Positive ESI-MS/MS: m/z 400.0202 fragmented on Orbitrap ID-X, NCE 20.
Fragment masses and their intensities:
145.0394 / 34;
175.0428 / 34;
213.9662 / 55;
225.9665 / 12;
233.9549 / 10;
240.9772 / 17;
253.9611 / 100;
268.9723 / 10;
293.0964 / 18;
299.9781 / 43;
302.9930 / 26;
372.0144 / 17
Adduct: [M+H]+
Neutral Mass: 399.0131
Formula: C17H11BrFN5O
Smiles: Cc1c(-c2nc(-c3ccccc3)no2)nnn1-c1ccc(Br)cc1F
